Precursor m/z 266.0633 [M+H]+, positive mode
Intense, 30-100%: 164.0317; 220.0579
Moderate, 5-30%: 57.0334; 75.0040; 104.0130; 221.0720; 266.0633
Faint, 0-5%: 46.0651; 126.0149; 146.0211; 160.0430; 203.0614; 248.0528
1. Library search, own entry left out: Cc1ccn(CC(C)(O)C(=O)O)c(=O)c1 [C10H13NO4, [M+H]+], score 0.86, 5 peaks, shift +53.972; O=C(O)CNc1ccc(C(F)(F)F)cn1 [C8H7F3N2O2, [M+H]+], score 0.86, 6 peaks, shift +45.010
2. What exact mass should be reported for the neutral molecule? 265.0562
3. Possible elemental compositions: C10H10F3NO4 (-0.6 ppm), C8H13ClFN5S (-1.5 ppm), C5H11ClF3N5O2 (+2.6 ppm), C10H14Cl2FN3 (+4.3 ppm); 15 CHNOPSFCl formulas within 5 ppm
4. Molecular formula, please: C10H10F3NO4
5. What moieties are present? carboxylic acid; alcohol; pyridine; trifluoromethyl
6. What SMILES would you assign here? CC(O)(Cn1cc(C(F)(F)F)ccc1=O)C(=O)O
7. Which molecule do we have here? 2-hydroxy-2-methyl-3-[2-oxo-5-(trifluoromethyl)-1,2-dihydropyridin-1-yl]propanoic acid
8. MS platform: Orbitrap ID-X, MSn scans merged into one pseudo-MS2
9. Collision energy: merged NCE 20/30/40/60
